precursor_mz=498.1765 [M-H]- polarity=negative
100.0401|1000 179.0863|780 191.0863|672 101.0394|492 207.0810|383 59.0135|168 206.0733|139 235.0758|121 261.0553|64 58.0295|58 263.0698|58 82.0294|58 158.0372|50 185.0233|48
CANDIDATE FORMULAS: C18H30ClF3N7O2P (-0.3 ppm), C26H29NO9 (-0.9 ppm), C22H25F4N5O4 (-1.0 ppm); 157 CHNOPSFCl formulas within 5 ppm
FORMULA: C26H29NO9
PRECURSOR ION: C26H28NO9-
DIAGNOSTIC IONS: 59.0135 = acetate or sugar cross-ring ion
GROUPS: lactone, amide, alcohol, methoxy, glycoside, benzene ring
SMILES: COCC1OC(OC2OC(=O)C(C(O)c3ccccc3)=C2c2ccccc2)C(NC(C)=O)C(O)C1O
INSTRUMENT: Orbitrap ID-X
COLLISION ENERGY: 60% (normalized)
